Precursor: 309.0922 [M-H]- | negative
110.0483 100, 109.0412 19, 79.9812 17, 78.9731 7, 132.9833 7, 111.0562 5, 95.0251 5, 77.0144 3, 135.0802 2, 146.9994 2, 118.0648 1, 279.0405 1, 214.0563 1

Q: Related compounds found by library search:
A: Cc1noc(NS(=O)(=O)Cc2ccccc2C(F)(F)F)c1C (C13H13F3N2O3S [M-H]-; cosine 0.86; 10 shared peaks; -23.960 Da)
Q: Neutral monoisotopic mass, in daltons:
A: 310.0987
Q: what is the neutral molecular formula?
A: C14H18N2O4S
Q: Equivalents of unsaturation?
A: 7
Q: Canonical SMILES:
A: COCc1ccccc1CS(=O)(=O)Nc1onc(C)c1C
Q: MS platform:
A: Bruker timsTOF Pro 2
Q: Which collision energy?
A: 40 eV
Q: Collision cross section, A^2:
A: 254.7
